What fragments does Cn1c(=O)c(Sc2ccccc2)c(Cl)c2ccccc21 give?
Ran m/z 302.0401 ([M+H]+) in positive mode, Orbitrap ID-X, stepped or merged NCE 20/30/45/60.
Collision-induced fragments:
<MZ>62.0183 117.0569 160.0213 161.0291 180.0209 189.0241 195.9982 208.9696 223.9933 242.0037 302.0400</MZ>
<relInt>15 8 23 20 12 38 49 11 26 12 100</relInt>
